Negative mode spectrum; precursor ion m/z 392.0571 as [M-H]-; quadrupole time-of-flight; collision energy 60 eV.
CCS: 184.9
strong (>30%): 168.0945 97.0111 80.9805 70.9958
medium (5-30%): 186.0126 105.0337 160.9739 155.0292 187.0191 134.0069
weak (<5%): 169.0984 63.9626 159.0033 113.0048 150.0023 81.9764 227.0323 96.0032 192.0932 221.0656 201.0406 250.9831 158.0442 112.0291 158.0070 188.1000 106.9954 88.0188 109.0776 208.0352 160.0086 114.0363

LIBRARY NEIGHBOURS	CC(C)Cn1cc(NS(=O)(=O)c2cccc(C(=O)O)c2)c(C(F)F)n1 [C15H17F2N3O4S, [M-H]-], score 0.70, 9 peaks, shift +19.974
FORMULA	C14H17F2N3O4S2
SMILES	Cc1cc(S(=O)(=O)Nc2cn(CC(C)C)nc2C(F)F)sc1C(=O)O
